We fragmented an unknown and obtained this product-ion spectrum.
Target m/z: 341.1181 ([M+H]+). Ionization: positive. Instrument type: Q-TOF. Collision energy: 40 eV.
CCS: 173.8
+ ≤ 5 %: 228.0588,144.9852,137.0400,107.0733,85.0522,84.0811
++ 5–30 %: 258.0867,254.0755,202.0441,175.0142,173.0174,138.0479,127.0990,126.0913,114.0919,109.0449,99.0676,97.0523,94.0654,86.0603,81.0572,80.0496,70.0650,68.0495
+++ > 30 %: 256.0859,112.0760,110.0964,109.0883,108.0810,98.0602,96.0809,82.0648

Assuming [M+H]+, subtracting the adduct gives 341.1181 - 1.0073 = 340.1108 Da for the neutral.
Accurate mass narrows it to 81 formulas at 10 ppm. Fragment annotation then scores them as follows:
C15H18ClFN4O2 +1.7 ppm, 100%
C14H18FN4O3P +2.3 ppm, 100%
C13H17FN6O2S -2.8 ppm, 100%
Coverage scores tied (C15H18ClFN4O2, C14H18FN4O3P); formula set to C15H18ClFN4O2 (+1.7 ppm, RDBE 8).
Subformula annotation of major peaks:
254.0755 C13H14ClFNO+, loss of C2H5N3O
202.0441 C9H10ClFNO+, loss of C6H9N3O
173.0174 C8H7ClFO+, loss of C7H12N4O
112.0760 C6H10NO+, loss of C9H9ClFN3O
110.0964 C7H12N+, loss of C8H7ClFN3O2
108.0810 C7H10N+, loss of C8H9ClFN3O2
98.0602 C5H8NO+, loss of C10H11ClFN3O
96.0809 C6H10N+, loss of C9H9ClFN3O2
82.0648 C5H8N+, loss of C10H11ClFN3O2
Annotation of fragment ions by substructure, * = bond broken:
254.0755 *CC1(*)CCN(CCOc2ccc(F)cc2Cl)C1
173.0174 *CCOc1ccc(F)cc1Cl
Note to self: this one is OC1(Cn2ccnn2)CCN(CCOc2ccc(F)cc2Cl)C1, C15H18ClFN4O2.
